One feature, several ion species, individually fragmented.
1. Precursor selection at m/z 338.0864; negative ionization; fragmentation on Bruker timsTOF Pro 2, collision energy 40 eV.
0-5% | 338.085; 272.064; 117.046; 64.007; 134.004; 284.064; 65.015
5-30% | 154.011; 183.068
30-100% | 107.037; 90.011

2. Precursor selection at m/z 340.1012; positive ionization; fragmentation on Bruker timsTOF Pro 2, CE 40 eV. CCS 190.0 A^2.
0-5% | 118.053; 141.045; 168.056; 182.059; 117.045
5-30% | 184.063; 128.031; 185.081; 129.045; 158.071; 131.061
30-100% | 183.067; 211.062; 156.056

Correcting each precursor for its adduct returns 339.0937 from 338.0864 as [M-H]-, 339.0939 from 340.1012 as [M+H]+.
Suggest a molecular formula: C17H11F2N5O. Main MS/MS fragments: from the [M-H]- precursor, 183.068 C10H7N4-; 154.011 C7H2F2NO-; 107.037 C4H3N4-. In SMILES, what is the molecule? N#Cc1cnn(-c2cccc(C(=O)Nc3ccc(F)c(F)c3)c2)c1N.
